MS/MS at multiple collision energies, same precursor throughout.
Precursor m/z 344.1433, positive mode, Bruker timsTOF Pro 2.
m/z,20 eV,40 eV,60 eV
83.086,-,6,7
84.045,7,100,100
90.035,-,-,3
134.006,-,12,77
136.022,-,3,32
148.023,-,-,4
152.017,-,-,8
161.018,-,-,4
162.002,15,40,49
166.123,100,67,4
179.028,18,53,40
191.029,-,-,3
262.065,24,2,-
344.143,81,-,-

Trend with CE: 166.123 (C10H16NO+) dominant early, 84.045 (C4H6NO+) dominant late.
{"adduct": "[M+H]+", "formula": "C18H21N3O2S", "smiles": "O=C(NC1CC(=O)N(C2CCCCC2)C1)c1cnc2ccsc2c1"}
